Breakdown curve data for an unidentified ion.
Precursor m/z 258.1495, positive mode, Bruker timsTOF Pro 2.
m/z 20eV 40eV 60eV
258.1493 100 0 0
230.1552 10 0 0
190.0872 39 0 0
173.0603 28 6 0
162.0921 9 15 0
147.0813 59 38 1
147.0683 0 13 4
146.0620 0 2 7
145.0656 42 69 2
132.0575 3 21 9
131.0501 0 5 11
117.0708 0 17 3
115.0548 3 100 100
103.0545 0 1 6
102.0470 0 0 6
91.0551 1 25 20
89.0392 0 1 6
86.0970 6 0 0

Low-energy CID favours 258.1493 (C16H20NO2+), whereas high-energy CID favours 115.0548 (C9H7+).
Question: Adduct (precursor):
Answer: [M+H-NH3]+
Question: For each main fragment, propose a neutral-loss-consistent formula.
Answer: 230.1552 C15H20NO+; 190.0872 C11H12NO2+; 173.0603 C11H9O2+; 162.0921 C10H12NO+; 147.0813 C10H11O+; 147.0683 C9H9NO+; 145.0656 C10H9O+; 132.0575 C9H8O+
Question: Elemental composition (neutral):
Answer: C16H22N2O2
Question: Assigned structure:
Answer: COc1cccc2c1CCC2(N)C(=O)NC1CCCC1
